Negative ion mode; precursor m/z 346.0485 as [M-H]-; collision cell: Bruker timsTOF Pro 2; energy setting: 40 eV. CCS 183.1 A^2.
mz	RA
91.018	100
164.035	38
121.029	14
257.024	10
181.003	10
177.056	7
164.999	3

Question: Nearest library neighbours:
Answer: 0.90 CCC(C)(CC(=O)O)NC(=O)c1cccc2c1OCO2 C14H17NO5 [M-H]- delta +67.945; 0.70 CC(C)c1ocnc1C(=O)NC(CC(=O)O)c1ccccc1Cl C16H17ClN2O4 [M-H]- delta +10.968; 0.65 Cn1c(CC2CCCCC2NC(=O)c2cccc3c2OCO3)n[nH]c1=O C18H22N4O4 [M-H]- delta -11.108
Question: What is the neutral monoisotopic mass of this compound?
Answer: 347.0561
Question: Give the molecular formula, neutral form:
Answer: C17H14ClNO5
Question: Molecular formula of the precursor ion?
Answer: C17H13ClNO5-
Question: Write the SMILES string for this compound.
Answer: O=C(O)CC(NC(=O)c1cccc2c1OCO2)c1cccc(Cl)c1
